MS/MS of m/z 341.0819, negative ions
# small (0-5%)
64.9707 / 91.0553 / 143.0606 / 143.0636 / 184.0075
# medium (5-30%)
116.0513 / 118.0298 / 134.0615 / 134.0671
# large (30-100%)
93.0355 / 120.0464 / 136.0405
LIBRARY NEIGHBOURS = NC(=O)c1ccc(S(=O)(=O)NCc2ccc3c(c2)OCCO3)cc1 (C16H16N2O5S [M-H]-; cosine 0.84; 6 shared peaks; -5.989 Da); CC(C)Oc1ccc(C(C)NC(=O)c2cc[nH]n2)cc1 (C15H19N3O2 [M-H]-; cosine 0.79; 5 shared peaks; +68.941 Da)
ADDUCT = [M-H]-
CANDIDATE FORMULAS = C14H18N2O6S (+1.8 ppm), C15H19FN2O2S2 (+5.8 ppm), C15H14ClF3N4 (+9.6 ppm), C10H14N8O4S (+9.7 ppm); 101 CHNOPSFCl formulas within 10 ppm
FORMULA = C14H18N2O6S
SMILES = C(N)(=O)c1ccc(S(=O)(=O)N2CC(C)(C)OCC2C(=O)O)cc1
INSTRUMENT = Bruker timsTOF Pro 2
COLLISION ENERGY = 60 eV
CCS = 172.5
